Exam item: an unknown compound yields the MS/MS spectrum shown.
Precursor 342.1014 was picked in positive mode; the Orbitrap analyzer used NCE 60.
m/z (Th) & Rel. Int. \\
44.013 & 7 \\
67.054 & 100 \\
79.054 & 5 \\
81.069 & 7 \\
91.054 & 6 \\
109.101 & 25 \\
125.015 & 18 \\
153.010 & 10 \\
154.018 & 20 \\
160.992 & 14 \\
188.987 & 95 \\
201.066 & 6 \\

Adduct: [M+H]+
Formula: C17H21Cl2NO2
Smiles: C1C=C(CCNC(=O)C(C)Oc2ccc(Cl)cc2Cl)CCC1
